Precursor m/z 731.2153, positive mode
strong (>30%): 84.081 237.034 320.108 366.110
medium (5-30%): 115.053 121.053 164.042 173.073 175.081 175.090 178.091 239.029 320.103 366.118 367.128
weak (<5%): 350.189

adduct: [2M+H]+
neutral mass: 365.1045
formula: C16H19N3O5S
fragments: 173.073 C10H9N2O+; 84.081 C5H10N+
diagnostic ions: 84.081 = tetrahydropyridinium (piperidine type)
smiles: COc1ccccc1-n1cc(S(=O)(=O)N2CCCCC2C(=O)O)cn1
name: 1-{[1-(2-methoxyphenyl)-1H-pyrazol-4-yl]sulfonyl}piperidine-2-carboxylic acid
instrument: Bruker timsTOF Pro 2
collision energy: 60 eV
ccs: 261.4
